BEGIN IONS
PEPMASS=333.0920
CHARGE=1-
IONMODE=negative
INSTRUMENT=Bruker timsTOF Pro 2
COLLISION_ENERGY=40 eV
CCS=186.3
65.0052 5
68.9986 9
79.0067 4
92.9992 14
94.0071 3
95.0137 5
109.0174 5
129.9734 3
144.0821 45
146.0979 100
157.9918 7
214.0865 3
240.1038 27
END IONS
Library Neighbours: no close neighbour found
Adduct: [M-H]-
Neutral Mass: 334.0987
Formula: C16H18N2O4S
Rdbe: 9
Smiles: CCc1cccc2c1N(C(=O)c1coc(S(=O)(=O)NC)c1)CC2
